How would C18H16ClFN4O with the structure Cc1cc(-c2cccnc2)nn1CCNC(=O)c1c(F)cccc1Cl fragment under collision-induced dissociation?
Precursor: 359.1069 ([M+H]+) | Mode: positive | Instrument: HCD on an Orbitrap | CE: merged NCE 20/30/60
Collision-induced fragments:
dominant:
200.0273 [C9H8ClFNO+]	156.9850 [C7H3ClFO+]	359.1066 [C18H17ClFN4O+]
intermediate:
160.0869 [C9H10N3+]	186.1026 [C11H12N3+]
minor:
117.0572	182.0167 [C9H6ClFN+]
